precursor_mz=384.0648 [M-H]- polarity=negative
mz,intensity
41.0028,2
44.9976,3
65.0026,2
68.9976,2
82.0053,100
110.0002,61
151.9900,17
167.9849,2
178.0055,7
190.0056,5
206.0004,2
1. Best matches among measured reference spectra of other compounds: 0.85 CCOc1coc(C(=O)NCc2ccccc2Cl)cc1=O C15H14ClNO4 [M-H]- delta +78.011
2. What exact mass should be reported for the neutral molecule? 385.0717
3. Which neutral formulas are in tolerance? C20H16ClNO5 (+1.0 ppm), C14H16F5N3S2 (+3.9 ppm), C10H22ClFNO9P (+4.2 ppm); 91 CHNOPSFCl formulas within 5 ppm
4. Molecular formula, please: C20H16ClNO5
5. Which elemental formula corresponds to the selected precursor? C20H15ClNO5-
6. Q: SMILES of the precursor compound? COc1ccc(Cl)cc1NC(=O)c1cc(=O)c(OCc2ccccc2)co1
7. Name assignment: 5-(benzyloxy)-N-(5-chloro-2-methoxyphenyl)-4-oxo-4H-pyran-2-carboxamide
8. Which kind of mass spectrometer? Orbitrap ID-X
9. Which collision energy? NCE 60%
